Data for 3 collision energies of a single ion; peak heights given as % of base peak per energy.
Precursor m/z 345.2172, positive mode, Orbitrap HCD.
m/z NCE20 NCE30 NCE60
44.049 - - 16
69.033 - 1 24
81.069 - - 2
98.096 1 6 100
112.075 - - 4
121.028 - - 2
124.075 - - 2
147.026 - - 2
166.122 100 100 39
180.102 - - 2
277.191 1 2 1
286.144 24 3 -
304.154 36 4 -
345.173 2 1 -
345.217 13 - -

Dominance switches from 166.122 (C10H16NO+) to 98.096 (C6H12N+) across the collision energy range.
{"adduct": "[M+H]+", "fragments": "286.144 C17H20NO3+; 166.122 C10H16NO+; 98.096 C6H12N+; 69.033 C4H5O+; 44.049 C2H6N+", "formula": "C20H28N2O3", "name": "4-[(1-CYCLOPROPANECARBONYLPIPERIDIN-3-YL)METHOXY]-N-(PROPAN-2-YL)BENZAMIDE", "smiles": "CC(C)NC(=O)c1ccc(OCC2CCCN(C(=O)C3CC3)C2)cc1"}
